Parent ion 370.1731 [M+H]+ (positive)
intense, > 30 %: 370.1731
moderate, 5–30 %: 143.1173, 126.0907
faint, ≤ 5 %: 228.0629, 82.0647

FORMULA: C18H22F3N3O2
FRAGMENTS: 228.0629 C11H9F3NO+, 143.1173 C7H15N2O+, 126.0907 C7H12NO+
SMILES: O=C(CCC1CCNC1)NC1CC(=O)N(c2cccc(C(F)(F)F)c2)C1
INSTRUMENT: Orbitrap ID-X
COLLISION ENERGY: 20% (normalized)
